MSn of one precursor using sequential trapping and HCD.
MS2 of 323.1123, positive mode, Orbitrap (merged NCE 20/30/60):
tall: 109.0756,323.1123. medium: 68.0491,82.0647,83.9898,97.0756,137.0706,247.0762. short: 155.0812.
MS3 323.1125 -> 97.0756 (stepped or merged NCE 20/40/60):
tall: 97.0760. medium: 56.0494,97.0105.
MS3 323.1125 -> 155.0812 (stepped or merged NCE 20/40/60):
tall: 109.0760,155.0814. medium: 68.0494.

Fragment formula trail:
C12H15F4N4O2+ -(C7H6F4N2O2)-> C5H9N2+
1. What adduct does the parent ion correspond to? [M+H]+
2. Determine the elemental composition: C12H14F4N4O2
3. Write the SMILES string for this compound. c1(C)cc(C)nn1CC(=O)N1N=C(C(F)F)CC1(O)C(F)F
